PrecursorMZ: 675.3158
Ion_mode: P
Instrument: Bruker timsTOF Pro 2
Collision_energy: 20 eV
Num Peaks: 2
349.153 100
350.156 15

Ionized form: [2M+Na]+. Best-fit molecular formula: C19H22N2O3. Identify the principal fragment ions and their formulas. 349.153 C19H22N2NaO3+.
